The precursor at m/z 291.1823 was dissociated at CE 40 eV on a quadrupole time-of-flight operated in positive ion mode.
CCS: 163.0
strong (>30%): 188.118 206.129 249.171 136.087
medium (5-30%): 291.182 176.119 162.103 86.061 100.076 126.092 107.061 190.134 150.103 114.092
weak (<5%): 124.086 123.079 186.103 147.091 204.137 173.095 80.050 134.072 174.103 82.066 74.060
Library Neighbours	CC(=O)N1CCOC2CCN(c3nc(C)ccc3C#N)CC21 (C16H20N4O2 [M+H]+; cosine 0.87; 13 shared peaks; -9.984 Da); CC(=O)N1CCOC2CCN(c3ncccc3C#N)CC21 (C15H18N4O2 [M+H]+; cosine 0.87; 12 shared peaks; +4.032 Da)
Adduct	[M+H]+
Neutral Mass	290.1743
Candidate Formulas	C15H22N4O2 (+2.6 ppm), C12H26N4O2S (-9.0 ppm), C10H20F2N8 (-9.9 ppm); 12 CHNOPSFCl formulas within 10 ppm
Formula	C15H22N4O2
Fragments	249.171 C13H21N4O+, 206.129 C11H16N3O+, 188.118 C11H14N3+
Diagnostic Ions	100.076 = methylene-morpholinium
Name	1-[6-(4,5-dimethylpyrimidin-2-yl)-octahydro-2H-pyrido[4,3-b][1,4]oxazin-4-yl]ethan-1-one
Smiles	O=C(C)N1CCOC2CCN(c3ncc(C)c(C)n3)CC21
